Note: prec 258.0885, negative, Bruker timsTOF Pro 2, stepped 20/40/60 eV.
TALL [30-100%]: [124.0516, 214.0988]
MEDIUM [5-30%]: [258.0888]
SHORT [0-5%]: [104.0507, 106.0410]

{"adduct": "[M-H]-", "formula": "C13H13N3O3", "rdbe": "9", "smiles": "C(NC(=O)Cn1cccn1)c1ccc(C(=O)O)cc1"}
